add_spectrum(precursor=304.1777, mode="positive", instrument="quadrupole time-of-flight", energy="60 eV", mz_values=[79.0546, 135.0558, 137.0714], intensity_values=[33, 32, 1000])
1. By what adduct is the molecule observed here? [M+H]+
2. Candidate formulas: C15H21N5O2 (+3.0 ppm), C14H26ClN3O2 (-3.1 ppm), C12H25ClF3N3 (+5.0 ppm), C12H25N5O2S (-8.2 ppm); 15 CHNOPSFCl formulas within 10 ppm
3. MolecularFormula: C15H21N5O2
4. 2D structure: Cc1nn(C)c(C)c1C(=O)NC1CCCC1Oc1cn[nH]c1
